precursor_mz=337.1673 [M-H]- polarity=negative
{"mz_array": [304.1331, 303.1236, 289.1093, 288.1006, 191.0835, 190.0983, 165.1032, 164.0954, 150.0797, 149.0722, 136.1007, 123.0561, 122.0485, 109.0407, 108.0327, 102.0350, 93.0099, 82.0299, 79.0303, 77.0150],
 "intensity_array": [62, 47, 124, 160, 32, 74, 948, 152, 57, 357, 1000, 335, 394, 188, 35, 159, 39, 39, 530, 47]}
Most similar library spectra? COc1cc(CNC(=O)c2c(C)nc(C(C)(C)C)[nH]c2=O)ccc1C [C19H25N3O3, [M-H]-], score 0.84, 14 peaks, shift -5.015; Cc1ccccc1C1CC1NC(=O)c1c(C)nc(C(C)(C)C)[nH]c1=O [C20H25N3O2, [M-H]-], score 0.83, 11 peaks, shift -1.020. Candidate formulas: C19H22N4O2 (+0.9 ppm), C12H19FN10O (+5.4 ppm), C11H27ClN8S (-6.6 ppm); 39 CHNOPSFCl formulas within 10 ppm. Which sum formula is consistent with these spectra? C19H22N4O2. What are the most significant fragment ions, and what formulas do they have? 165.1032 C9H13N2O-; 136.1007 C8H12N2-; 79.0303 C4H3N2-. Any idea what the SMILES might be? Cc1nc(C(C)(C)C)[nH]c(=O)c1C(=O)NC(C)c1cccc(C#N)c1. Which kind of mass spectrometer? Bruker timsTOF Pro 2. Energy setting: 60 eV. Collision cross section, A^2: 193.1.
